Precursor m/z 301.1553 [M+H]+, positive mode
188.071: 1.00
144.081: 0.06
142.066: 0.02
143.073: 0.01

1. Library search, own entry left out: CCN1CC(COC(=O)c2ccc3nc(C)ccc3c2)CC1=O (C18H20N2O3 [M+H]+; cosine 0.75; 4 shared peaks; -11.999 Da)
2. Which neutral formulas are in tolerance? C10H26ClN4O2P (-0.6 ppm), C17H20N2O3 (+2.1 ppm), C16H25ClO3 (-4.0 ppm), C12H21ClN6O (+5.0 ppm), C8H25N6O2PS (-5.7 ppm); 33 CHNOPSFCl formulas within 10 ppm
3. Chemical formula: C17H20N2O3
4. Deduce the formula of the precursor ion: C17H21N2O3+
5. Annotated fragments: 188.071 C11H10NO2+; 144.081 C10H10N+
6. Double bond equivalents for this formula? 9
7. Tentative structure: c1cc(C)nc2ccc(C(=O)OCCC(=O)NC(C)C)cc12
8. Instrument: Bruker timsTOF Pro 2
9. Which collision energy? 40 eV
10. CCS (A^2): 179.5
